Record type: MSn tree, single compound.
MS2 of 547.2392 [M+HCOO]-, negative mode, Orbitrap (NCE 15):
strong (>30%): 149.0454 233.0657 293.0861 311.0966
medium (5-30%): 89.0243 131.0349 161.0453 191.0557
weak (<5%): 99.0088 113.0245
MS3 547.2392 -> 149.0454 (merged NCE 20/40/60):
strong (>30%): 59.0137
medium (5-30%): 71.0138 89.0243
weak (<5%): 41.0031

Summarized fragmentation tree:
C25H39O13- -(C20H30O8)-> C5H9O5-
1. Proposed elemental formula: C24H38O11
2. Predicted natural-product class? Terpenoids > Apocarotenoids
3. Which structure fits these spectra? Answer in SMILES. CC1=CC(=O)CC(C)(C)C1C=CC(C)OC1OC(CO)C(O)C(O)C1OC1OCC(O)(CO)C1O
4. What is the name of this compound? Salvionoside B
5. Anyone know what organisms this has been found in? Trifolium alexandrinum
